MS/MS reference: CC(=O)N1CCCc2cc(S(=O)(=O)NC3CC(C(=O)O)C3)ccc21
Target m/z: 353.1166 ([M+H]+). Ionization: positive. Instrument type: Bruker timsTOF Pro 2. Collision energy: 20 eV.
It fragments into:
M/Z,norm. int.
353.117,0.54
335.107,0.60
307.113,0.05
271.144,0.03
238.054,1.00
190.088,0.06
174.092,0.19
148.075,0.04
133.090,0.03
Collision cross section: 190.4
